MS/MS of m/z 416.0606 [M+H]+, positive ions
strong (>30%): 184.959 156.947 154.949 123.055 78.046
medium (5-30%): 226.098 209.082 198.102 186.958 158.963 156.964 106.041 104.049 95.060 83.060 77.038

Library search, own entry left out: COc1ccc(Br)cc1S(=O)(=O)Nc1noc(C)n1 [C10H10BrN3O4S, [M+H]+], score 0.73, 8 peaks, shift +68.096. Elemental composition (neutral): C19H18BrN3O3. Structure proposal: Cc1c(NC(=O)COc2ccc(Br)cc2)c(=O)n(-c2ccccc2)n1C. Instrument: Bruker timsTOF Pro 2. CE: 60 eV. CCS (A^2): 194.3.
